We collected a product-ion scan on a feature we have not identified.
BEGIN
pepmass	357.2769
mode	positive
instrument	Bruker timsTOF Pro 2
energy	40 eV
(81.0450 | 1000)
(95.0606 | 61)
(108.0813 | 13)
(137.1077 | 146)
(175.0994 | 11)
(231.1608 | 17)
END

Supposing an [M+H]+ ion, M works out to 357.2769 - 1.0073 = 356.2696 Da.
Within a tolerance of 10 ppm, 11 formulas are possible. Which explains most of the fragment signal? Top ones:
C17H33FN6O -1.0 ppm, 99%
C20H32N6 +2.2 ppm, 100%
C19H37ClN4 -3.0 ppm, 99%
C19H36N2O4 +5.9 ppm, 99%
Candidate C20H32N6 preferred (+2.2 ppm, RDBE 8); candidates such as C19H37ClN4 achieve the same coverage only with more heteroatom kinds.
Top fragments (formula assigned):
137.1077 C8H13N2+, loss of C12H20N4
95.0606 C5H7N2+, loss of C15H26N4
81.0450 C4H5N2+, loss of C16H28N4
Fragmentation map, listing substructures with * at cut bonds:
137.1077 *Cc1cnn(C(C)(C)C)c1
95.0606 *Cc1nccn1C
81.0450 *c1nccn1C
Assigned: N-[(1-tert-butyl-1H-pyrazol-4-yl)methyl]-N-[(1-methyl-1H-imidazol-2-yl)methyl]-6-azaspiro[2.5]octan-1-amine / C20H32N6 / Cn1ccnc1CN(Cc1cnn(C(C)(C)C)c1)C1CC12CCNCC2
